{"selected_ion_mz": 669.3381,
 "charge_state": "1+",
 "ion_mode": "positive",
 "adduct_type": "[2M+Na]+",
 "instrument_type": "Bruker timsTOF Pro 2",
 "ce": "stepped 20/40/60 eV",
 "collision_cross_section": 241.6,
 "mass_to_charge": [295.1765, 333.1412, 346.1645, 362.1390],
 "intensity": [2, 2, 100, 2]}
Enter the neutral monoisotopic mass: 323.1746
What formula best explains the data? C18H21N5O
Fragment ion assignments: 346.1645 C18H21N5NaO+
